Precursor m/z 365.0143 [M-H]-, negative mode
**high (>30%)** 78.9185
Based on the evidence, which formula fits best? C15H15BrN2O4
Precursor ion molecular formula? C15H14BrN2O4-
Which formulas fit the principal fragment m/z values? 78.9185 Br-
Are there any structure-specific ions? 78.9185 = bromide
Groups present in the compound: carboxylic acid; amide; benzene ring; aryl bromide
2D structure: Cc1noc(C)c1C(=O)N(CC(=O)O)Cc1cccc(Br)c1
MS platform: Bruker timsTOF Pro 2
Energy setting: 60 eV
CCS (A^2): 177.2
